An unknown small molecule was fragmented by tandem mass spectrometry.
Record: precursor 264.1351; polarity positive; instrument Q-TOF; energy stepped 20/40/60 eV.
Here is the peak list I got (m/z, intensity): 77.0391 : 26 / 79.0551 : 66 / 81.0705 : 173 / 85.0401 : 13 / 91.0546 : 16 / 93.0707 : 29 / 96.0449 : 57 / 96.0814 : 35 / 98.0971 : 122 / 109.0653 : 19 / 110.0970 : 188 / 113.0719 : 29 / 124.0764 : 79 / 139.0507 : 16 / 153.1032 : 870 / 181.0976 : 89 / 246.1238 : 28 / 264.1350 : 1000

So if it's [M+H]+, the molecule itself is 264.1351 - 1.0073 = 263.1278 Da.
There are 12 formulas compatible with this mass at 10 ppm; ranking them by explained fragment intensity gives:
C13H17N3O3 +3.2 ppm, 100%
C7H18N7O2P +7.1 ppm, 100%
C8H18ClN7O +6.4 ppm, 98%
C10H18FN3O4 -1.2 ppm, 92%
C10H21N3O3S -9.6 ppm, 91%
Candidate C13H17N3O3 preferred (+3.2 ppm, RDBE 7); candidates such as C7H18N7O2P achieve the same coverage only with more heteroatom kinds.
MS2 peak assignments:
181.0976 C9H13N2O2+, loss of C4H5NO
153.1032 C8H13N2O+, loss of C5H5NO2
124.0764 C7H10NO+, loss of C6H8N2O2
110.0970 C7H12N+, loss of C6H6N2O3
98.0971 C6H12N+, loss of C7H6N2O3
96.0814 C6H10N+, loss of C7H8N2O3
96.0449 C5H6NO+, loss of C8H12N2O2
81.0705 C6H9+, loss of C7H9N3O3
79.0551 C6H7+, loss of C7H11N3O3
Observed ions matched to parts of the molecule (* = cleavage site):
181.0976 *CN1C(=O)NC2(CCCCC2)C1=O
98.0971 *NC1(*)CCCCC1
96.0814 *NC1(*)CCCCC1
96.0449 *Cc1cc(C)on1
Structure: Cc1cc(CN2C(=O)NC3(CCCCC3)C2=O)no1 (C13H17N3O3).
